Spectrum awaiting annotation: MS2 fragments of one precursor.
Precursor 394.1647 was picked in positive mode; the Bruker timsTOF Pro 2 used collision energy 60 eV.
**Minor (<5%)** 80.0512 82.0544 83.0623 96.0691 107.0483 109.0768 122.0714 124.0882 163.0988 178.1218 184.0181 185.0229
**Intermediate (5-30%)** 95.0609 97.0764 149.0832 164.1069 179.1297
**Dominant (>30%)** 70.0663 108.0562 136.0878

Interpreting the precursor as [M+H]+ gives M = 394.1647 - 1.0073, i.e. 393.1574 Da.
Mass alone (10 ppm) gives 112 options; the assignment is C18H24ClN5O3, error +1.7 ppm, RDBE 9.
Reading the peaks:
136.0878 C7H10N3+, loss of C11H15ClN2O3
108.0562 C5H6N3+, loss of C13H19ClN2O3
97.0764 C5H9N2+, loss of C13H16ClN3O3
95.0609 C5H7N2+, loss of C13H18ClN3O3
70.0663 C4H8N+, loss of C14H17ClN4O3
Fragment-to-structure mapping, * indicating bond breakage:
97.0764 *CN1CCN(*)CC1
95.0609 *CN1CCN(*)CC1
Annotation: COc1cc(NC(=O)CN2CCN(c3cnn(C)c3)CC2)c(OC)cc1Cl, C18H24ClN5O3
